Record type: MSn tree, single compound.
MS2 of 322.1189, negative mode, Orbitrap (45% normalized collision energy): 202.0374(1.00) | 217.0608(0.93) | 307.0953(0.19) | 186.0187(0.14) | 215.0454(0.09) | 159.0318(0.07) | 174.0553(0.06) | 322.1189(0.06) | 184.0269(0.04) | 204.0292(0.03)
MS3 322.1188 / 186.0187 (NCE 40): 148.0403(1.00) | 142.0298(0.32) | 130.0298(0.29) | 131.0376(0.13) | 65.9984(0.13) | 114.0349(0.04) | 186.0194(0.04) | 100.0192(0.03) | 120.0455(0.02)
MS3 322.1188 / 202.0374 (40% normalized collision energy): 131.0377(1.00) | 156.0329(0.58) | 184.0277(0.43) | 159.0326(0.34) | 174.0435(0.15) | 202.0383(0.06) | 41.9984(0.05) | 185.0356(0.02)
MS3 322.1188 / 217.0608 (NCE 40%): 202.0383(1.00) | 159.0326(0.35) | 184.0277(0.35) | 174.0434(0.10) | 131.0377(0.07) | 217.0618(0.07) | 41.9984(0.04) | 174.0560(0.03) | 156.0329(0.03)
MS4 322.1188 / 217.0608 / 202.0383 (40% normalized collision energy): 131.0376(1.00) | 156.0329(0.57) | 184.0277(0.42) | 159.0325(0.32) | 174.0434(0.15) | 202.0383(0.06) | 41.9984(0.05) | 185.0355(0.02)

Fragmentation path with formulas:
C18H16N3O3-, minus C8H12N2 gives C10H4NO3-
C18H16N3O3-, minus C8H10N gives C10H6N2O3-
C18H16N3O3-, minus C7H7N gives C11H9N2O3-, minus CH3 gives C10H6N2O3-
How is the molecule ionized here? [M-H]-
Top-ranked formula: C18H17N3O3
What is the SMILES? COc1ccc2c(=O)c(C(=O)NCCc3ccccn3)c[nH]c2c1
